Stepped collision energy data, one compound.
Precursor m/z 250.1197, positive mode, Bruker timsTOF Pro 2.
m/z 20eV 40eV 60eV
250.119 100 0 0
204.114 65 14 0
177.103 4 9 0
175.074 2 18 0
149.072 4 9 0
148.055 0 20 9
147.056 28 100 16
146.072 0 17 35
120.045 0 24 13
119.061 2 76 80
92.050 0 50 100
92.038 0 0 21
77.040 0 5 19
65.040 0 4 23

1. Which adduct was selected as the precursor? [M+H]+
2. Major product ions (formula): 204.114 C11H14N3O+; 147.056 C8H7N2O+; 146.072 C8H8N3+; 119.061 C7H7N2+; 92.038 C5H4N2+
3. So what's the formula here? C12H15N3O3
4. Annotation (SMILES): CCC(NC(=O)c1cncnc1C1CC1)C(=O)O
